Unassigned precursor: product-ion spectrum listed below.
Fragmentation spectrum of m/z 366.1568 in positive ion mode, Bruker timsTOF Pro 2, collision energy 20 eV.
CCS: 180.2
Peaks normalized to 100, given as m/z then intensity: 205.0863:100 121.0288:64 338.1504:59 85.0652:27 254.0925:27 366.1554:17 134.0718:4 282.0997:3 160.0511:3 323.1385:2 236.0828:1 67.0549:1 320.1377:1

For [M+H]+ the neutral molecule weighs 366.1568 - 1.0073 = 365.1495.
There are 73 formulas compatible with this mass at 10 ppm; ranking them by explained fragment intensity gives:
C12H25ClN7O2P -0.2 ppm, 100%
C19H19N5O3 +2.0 ppm, 100%
C14H20ClN9O +4.4 ppm, 100%
C13H20N9O2P +4.8 ppm, 100%
Equal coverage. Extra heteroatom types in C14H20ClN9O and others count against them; C19H19N5O3 stands (+2.0 ppm, RDBE 13).
Interpretation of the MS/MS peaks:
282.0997 C14H12N5O2+, loss of C5H8O
205.0863 C12H13O3+, loss of C7H7N5
121.0288 C7H5O2+, loss of C12H15N5O
85.0652 C5H9O+, loss of C14H11N5O2
Spectrum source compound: O=C(Nc1cccc(-n2cnnn2)c1)c1ccc(OCC2CCCO2)cc1, C19H19N5O3.
